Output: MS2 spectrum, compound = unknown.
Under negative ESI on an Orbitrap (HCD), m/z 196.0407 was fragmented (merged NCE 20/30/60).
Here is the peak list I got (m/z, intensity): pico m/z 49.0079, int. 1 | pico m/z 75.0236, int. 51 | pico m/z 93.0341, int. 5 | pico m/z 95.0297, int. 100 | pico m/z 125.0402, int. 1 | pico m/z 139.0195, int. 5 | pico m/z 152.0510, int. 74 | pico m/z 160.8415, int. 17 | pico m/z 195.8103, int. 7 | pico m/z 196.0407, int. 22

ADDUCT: [M-H]-
NEUTRAL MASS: 197.0488
PRECURSOR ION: C9H7FNO3-
FRAGMENTS: 152.0510 C8H7FNO-, 95.0297 C6H4F-, 75.0236 C6H3-
NEUTRAL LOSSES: CO2 (carbon dioxide) to 152.0510
FORMULA: C9H8FNO3
RDBE: 6
SMILES: OC(=O)CNC(=O)c1cccc(F)c1
